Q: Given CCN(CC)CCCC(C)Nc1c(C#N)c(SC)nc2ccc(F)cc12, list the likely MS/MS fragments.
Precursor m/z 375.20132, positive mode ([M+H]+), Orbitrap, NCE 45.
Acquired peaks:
58.06473 (4%)(C3H8N+) 69.06945 (38%)(C5H9+) 74.09597 (13%)(C4H12N+) 86.09598 (100%)(C5H12N+) 98.09602 (4%)(C6H12N+)
142.15866 (62%)(C9H20N+) 234.04932 (42%)(C11H9FN3S+) 246.04933 (41%)(C12H9FN3S+) 260.06543 (3%)(C13H11FN3S+) 285.08578 (3%)(C16H14FN2S+)
302.11240 (20%)(C16H17FN3S+)
